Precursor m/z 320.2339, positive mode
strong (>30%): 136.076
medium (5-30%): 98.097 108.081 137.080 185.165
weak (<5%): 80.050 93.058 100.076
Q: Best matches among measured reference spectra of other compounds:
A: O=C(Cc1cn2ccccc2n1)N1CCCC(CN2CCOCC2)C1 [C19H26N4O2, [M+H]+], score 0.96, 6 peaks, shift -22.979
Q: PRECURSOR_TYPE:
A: [M+H]+
Q: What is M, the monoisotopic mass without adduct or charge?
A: 319.2260
Q: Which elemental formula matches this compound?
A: C18H29N3O2
Q: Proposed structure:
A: CC(C)c1[nH]ccc1C(=O)N1CCCC(CN2CCOCC2)C1
Q: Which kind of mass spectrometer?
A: Bruker timsTOF Pro 2
Q: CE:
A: 40 eV
Q: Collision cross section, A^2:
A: 174.2
